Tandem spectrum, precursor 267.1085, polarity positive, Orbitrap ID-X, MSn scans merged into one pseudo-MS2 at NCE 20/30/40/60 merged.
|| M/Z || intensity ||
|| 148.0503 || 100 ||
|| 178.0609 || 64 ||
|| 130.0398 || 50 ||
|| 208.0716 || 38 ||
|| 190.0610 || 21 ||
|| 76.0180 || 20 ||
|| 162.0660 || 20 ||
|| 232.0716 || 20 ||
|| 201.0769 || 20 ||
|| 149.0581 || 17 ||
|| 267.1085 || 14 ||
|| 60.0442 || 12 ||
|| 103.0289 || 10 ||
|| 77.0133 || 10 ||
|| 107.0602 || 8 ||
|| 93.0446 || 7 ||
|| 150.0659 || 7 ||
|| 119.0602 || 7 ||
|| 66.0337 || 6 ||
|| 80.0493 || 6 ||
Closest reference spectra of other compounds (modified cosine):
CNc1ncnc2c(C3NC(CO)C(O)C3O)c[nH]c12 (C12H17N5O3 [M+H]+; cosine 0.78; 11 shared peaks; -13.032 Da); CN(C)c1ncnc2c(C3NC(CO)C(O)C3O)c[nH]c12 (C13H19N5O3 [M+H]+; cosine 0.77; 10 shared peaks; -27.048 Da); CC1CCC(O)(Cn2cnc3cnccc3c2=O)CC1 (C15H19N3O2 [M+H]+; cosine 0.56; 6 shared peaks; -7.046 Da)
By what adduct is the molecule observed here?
[M+H]+
Possible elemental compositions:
C11H14N4O4 (-1.1 ppm), C6H14F4N4O3 (+3.8 ppm), C12H15FN4S (+4.1 ppm); 8 CHNOPSFCl formulas within 5 ppm
Assigned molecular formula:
C11H14N4O4
Name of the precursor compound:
Forodesine
Write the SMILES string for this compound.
O=c1nc[nH]c2c(C3NC(CO)C(O)C3O)c[nH]c12
